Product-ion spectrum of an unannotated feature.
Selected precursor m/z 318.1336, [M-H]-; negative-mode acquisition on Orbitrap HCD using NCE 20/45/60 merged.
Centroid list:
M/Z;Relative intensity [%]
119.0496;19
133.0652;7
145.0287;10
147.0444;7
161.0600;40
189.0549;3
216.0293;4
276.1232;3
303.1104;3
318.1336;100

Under [M-H]-, neutral M equals 318.1336 + 1.0073 = 319.1409 Da.
Note: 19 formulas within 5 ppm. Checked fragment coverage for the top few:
C15H23F2NO2S -2.8 ppm, 90%
C17H21NO5 -3.4 ppm, 100%
C13H17N7O3 +5.0 ppm, 89%
Fragment-based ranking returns C17H21NO5; error = -3.4 ppm, RDBE = 8.
Going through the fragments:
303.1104 C16H17NO5-, loss of a methyl radical (CH3)
216.0293 C11H6NO4-, loss of C6H14O
161.0600 C10H9O2-, loss of C7H11NO3
147.0444 C9H7O2-, loss of C8H13NO3
145.0287 C9H5O2-, loss of C8H15NO3
133.0652 C9H9O-, loss of C8H11NO4
119.0496 C8H7O-, loss of C9H13NO4
Structure: CCOCCCN1C(=O)C(O)=C(C(C)=O)C1c1ccc(O)cc1 (C17H21NO5).
